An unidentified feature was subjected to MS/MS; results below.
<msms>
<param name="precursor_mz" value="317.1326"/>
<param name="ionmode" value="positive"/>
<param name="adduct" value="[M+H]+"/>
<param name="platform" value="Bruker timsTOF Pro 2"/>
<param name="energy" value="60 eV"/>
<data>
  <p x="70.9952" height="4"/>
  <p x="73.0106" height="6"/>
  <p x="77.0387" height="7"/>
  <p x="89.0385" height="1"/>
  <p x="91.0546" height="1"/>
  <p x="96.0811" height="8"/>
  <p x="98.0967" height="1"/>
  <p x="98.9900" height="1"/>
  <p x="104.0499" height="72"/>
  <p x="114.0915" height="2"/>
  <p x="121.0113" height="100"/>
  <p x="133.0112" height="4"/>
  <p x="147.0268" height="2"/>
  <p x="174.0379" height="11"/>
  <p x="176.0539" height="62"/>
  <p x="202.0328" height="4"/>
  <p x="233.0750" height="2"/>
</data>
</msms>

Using [M+H]+, the arithmetic 317.1326 - 1.0073 gives 316.1253 Da for M.
53 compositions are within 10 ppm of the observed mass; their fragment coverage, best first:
C17H20N2O2S +2.5 ppm, 100%
C10H17FN8OS +7.3 ppm, 100%
C14H21FN2O3S -1.2 ppm, 94%
C12H21ClN6S +5.2 ppm, 94%
C10H20N8S2 +0.3 ppm, 93%
Fragment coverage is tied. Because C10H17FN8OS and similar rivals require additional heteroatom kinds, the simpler C17H20N2O2S is chosen (+2.5 ppm; RDBE 9).
Working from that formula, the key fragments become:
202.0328 C11H8NOS+, loss of C6H13NO
176.0539 C10H10NS+, loss of C7H11NO2
174.0379 C10H8NS+, loss of C7H13NO2
104.0499 C7H6N+, loss of C10H15NO2S
96.0811 C6H10N+, loss of C11H11NO2S
77.0387 C6H5+, loss of C11H16N2O2S; phenyl
Putative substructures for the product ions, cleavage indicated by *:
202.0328 *C(=O)c1sc(-c2ccccc2)nc1C
176.0539 *c1sc(-c2ccccc2)nc1C
174.0379 *c1sc(-c2ccccc2)nc1C
96.0811 *C1CCCC1N(*)C
Conclusion: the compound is Cc1nc(-c2ccccc2)sc1C(=O)N(C)C1CCCC1O, formula C17H20N2O2S.
